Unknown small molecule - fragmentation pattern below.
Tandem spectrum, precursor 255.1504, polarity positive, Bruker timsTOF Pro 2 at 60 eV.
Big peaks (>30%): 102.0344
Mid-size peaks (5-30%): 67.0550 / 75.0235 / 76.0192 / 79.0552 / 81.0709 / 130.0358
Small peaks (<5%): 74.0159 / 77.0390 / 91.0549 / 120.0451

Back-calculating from [M+H-H2O]+, 255.1504 + 17.0033 yields a neutral mass of 272.1537 Da.
Only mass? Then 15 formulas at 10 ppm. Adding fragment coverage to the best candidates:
C13H21FN2O3 +0.2 ppm, 32%
C7H22FN6O2P +4.0 ppm, 43%
C16H20N2O2 +4.4 ppm, 84%
C13H24N2O2S -7.9 ppm, 32%
Highest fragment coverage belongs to C16H20N2O2, which deviates by +4.4 ppm and has RDBE 8.
Breaking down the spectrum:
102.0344 C7H4N+, loss of C9H15NO
81.0709 C6H9+, loss of C10H10N2O
79.0552 C6H7+, loss of C10H12N2O
75.0235 C6H3+, loss of C10H16N2O
67.0550 C5H7+, loss of C11H12N2O
Parts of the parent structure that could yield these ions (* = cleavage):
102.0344 *c1cccc(C#N)c1
81.0709 *CCCCCC*
79.0552 *c1cccc(*)c1
75.0235 *c1cccc(*)c1
Structure: N#Cc1cccc(C(=O)NCC2(O)CCCCCC2)c1 (C16H20N2O2).
